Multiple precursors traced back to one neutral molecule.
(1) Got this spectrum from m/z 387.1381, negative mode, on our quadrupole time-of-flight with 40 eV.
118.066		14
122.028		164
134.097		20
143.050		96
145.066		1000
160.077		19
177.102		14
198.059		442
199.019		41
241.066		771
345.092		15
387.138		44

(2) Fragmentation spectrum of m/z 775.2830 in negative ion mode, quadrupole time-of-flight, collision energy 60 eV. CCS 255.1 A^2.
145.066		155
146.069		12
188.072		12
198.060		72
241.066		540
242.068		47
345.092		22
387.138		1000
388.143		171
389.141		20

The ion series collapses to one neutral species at 388.1454 from 387.1381 as [M-H]-, 388.1451 from 775.2830 as [2M-H]-.
Top-ranked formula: C20H24N2O4S. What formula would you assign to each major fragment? from the [M-H]- precursor, 198.059 C9H12NO2S-; 145.066 C10H9O-; 122.028 C3H8NO2S-. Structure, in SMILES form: CC(C)NS(=O)(=O)c1cccc(C(=O)NC2CCCc3c(O)cccc32)c1.
